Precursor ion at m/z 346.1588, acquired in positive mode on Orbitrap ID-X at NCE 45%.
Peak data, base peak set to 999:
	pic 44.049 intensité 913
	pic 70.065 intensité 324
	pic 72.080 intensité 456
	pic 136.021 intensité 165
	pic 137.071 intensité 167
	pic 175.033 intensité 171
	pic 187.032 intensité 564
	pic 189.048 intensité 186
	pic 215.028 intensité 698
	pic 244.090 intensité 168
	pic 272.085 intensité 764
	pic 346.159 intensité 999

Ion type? [M+H]+. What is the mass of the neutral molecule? 345.1511. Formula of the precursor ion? C18H24N3O2S+. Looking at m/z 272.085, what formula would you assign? C14H14N3OS+. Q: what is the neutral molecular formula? C18H23N3O2S. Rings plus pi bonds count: 9. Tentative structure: CCCCOCCCN1CC(=O)C(c2nc3ccccc3s2)=C1N. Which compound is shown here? (Chimeric precursor selection).
